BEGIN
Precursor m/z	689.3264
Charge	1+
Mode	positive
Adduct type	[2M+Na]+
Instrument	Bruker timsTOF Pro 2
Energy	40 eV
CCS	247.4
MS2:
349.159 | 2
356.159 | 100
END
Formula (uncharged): C17H23N3O4.
